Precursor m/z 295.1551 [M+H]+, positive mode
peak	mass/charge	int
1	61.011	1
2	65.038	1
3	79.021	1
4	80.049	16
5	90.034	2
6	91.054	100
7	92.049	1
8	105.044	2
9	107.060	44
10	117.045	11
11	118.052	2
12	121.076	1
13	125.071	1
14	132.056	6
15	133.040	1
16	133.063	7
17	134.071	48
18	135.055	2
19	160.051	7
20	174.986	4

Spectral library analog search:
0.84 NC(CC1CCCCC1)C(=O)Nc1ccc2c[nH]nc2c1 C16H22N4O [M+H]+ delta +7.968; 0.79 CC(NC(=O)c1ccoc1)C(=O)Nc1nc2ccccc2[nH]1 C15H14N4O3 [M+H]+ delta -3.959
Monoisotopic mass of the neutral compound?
294.1481
What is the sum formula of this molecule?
C17H18N4O
Structurally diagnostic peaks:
91.054 = benzyl/tropylium
Substructures:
urea; benzene ring; pyrazole
Any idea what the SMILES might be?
CC(CNC(=O)Nc1ccc2[nH]ncc2c1)c1ccccc1
MS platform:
Orbitrap ID-X
CE:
60% (normalized)
